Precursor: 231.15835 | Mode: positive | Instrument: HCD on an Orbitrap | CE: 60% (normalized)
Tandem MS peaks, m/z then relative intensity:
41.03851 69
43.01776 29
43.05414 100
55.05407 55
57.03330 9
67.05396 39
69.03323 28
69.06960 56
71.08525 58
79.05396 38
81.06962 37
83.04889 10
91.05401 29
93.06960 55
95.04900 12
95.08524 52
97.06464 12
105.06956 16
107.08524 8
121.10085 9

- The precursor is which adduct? [M+H]+
- Calculate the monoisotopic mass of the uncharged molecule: 230.1518
- Which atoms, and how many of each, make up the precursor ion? C12H23O4+
- Write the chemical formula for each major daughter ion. 95.08524 C7H11+, 93.06960 C7H9+, 71.08525 C5H11+, 69.06960 C5H9+, 67.05396 C5H7+, 55.05407 C4H7+, 43.05414 C3H7+, 41.03851 C3H5+
- Label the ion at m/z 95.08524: C7H11+
- Anyone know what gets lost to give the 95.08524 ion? C5H12O4
- Formula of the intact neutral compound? C12H22O4
- Degree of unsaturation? 2
- Based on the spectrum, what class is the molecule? Oxolanes
- Key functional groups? carboxylic acid, alcohol
- Propose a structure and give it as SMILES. CCC(O)C(C)C1CCC(C(C)C(=O)O)O1
